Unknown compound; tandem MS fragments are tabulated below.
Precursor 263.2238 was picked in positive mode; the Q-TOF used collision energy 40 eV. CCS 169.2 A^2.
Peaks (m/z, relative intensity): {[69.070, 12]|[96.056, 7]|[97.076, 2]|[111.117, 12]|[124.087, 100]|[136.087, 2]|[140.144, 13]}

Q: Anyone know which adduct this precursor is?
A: [M+H]+
Q: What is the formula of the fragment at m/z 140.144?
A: C9H18N+
Q: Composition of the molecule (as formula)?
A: C15H26N4
Q: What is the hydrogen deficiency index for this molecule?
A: 5
Q: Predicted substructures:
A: secondary amine
Q: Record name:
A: 2,4,4-trimethyl-N-(2-{5H,6H,7H-pyrrolo[2,1-c][1,2,4]triazol-3-yl}ethyl)cyclopentan-1-amine
Q: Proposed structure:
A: CC1CC(C)(C)CC1NCCc1nnc2n1CCC2
